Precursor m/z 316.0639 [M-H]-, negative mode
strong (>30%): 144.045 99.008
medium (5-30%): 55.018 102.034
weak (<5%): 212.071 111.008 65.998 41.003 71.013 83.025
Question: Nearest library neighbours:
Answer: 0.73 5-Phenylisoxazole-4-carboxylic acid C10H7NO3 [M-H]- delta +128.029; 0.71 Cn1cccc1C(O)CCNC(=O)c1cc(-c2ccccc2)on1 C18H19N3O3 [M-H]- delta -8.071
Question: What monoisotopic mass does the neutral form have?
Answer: 317.0722
Question: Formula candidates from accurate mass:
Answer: C13H13F2NO6 (+0.3 ppm), C17H16FNS2 (+1.1 ppm), C16H15NO4S (-3.2 ppm), C20H7N5 (+3.3 ppm), C12H8F5N5 (+3.8 ppm); 30 CHNOPSFCl formulas within 5 ppm
Question: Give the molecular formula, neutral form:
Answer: C16H15NO4S
Question: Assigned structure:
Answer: C12=C(C(=O)c3ccccc3)CC(CC(=O)O)C(=O)N1CCS2
Question: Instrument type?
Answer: Orbitrap ID-X
Question: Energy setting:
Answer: 60% (normalized)
